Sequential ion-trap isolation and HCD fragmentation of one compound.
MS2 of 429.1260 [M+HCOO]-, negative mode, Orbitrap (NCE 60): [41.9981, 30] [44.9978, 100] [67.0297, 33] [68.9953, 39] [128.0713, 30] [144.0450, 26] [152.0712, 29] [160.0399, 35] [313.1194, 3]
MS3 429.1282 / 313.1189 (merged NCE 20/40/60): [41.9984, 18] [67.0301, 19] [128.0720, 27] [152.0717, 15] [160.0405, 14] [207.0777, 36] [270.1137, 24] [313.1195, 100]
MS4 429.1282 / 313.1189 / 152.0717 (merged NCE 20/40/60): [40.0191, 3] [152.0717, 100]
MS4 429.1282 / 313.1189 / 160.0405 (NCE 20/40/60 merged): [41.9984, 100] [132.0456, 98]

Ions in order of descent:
C19H20F3N2O6-, minus C2H3F3O2 gives C17H17N2O4-, minus C9H7NO2 gives C8H10NO2-
C19H20F3N2O6-, minus C2H3F3O2 gives C17H17N2O4-, minus C8H11NO2 gives C9H6NO2-
Formula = C18H19F3N2O4
Smiles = c1(C(=O)NCC(O)(c2ccccc2)C(F)(F)F)coc(C2CCOCC2)n1
